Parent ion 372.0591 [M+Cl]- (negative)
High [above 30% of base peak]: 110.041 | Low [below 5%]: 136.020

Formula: C15H16FN3O3S
Precursor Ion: C15H16ClFN3O3S-
Smiles: CN(C)S(=O)(=O)c1cccc(NC(=O)Cc2ccc(F)cn2)c1
Instrument: Orbitrap ID-X
Collision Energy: 60% (normalized)
